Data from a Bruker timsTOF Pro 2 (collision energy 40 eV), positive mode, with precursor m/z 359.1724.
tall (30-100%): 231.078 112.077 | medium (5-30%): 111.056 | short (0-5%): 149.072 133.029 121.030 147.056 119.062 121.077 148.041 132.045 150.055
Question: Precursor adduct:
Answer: [M+H]+
Question: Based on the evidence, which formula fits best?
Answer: C18H22N4O4
Question: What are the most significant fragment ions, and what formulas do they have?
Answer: 231.078 C12H11N2O3+; 112.077 C6H10NO+; 111.056 C5H7N2O+
Question: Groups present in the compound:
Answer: amide; lactam; benzene ring
Question: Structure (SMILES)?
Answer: O=C1CC(NC(=O)c2ccc(OCc3noc(CC)n3)cc2)CCN1C
